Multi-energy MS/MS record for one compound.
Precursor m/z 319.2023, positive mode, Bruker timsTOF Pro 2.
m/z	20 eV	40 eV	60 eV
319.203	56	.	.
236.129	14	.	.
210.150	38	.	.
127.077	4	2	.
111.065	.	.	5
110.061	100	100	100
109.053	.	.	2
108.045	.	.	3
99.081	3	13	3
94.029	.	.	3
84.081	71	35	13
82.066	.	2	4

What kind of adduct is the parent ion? [M+H]+
Label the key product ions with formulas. 210.150 C12H20NO2+; 110.061 C6H8NO+; 99.081 C6H11O+; 84.081 C5H10N+
Predicted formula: C18H26N2O3
Putative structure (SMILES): Cc1cnccc1OC1CCN(C(=O)C2CCCOC2C)CC1
